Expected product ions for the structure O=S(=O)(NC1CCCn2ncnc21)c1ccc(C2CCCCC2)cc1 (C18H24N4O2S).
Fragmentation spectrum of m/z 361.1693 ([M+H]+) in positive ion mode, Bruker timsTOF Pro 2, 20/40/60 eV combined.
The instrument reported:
68.050 / 2%
91.055 / 12%
105.070 / 2%
117.070 / 3%
122.072 / 100%
159.117 / 6%
187.124 / 4%
361.170 / 78%
